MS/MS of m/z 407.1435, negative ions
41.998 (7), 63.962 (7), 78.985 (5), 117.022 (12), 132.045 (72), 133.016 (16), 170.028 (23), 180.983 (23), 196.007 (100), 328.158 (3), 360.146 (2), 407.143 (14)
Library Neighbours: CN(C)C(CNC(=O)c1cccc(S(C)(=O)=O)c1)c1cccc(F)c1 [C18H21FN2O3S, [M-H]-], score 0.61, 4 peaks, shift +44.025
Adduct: [M-H]-
Formula: C23H24N2O3S
Precursor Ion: C23H23N2O3S-
Fragments: 196.007 C8H6NO3S-; 180.983 C7H3NO3S-; 170.028 C7H8NO2S-; 132.045 C8H6NO-; 117.022 C7H3NO-; 78.985 CH3O2S-; 63.962 O2S-; 41.998 CNO-
Diagnostic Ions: 41.998 = cyanate
Smiles: CS(=O)(=O)c1cccc(NC(=O)N2CCC(c3cccc4ccccc34)CC2)c1
Instrument: Orbitrap ID-X
Collision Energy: NCE 45%
